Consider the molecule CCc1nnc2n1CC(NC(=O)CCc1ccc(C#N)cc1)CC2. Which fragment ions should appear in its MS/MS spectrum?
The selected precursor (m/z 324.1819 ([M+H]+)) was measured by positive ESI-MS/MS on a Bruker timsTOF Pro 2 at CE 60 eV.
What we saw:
strong (>30%): 150.1035 [C8H12N3+] 103.0550 [C8H7+] 130.0659 [C9H8N+] 124.0876 [C6H10N3+] 111.0798 [C7H11O+] 116.0503 [C8H6N+] 98.0722 [C4H8N3+] 78.0341 [C5H4N+] 135.0798 [C9H11O+]
medium (5-30%): 95.0609 [C5H7N2+] 77.0389 [C6H5+] 148.0877 [C8H10N3+] 68.0498 [C4H6N+] 122.0721 [C6H8N3+] 138.1033 [C7H12N3+]
Ion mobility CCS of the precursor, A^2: 169.2
